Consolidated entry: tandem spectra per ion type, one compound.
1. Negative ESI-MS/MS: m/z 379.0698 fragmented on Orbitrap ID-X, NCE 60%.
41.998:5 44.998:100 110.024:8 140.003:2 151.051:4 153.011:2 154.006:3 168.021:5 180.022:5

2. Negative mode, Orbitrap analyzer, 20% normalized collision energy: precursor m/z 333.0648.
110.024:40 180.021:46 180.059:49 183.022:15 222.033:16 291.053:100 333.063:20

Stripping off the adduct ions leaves 334.0716 from 379.0698 as [M+HCOO]-; 334.0721 from 333.0648 as [M-H]-.
Question: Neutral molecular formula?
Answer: C16H15ClN2O4
Question: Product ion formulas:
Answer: from the [M+HCOO]- precursor, 180.022 C9H7ClNO-, 168.021 C8H7ClNO-, 151.051 C7H7N2O2-, 110.024 C5H4NO2-, 41.998 CNO-
Question: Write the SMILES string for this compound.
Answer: O=C(NCCN1Cc2cc(Cl)ccc2OCC1=O)c1ccoc1
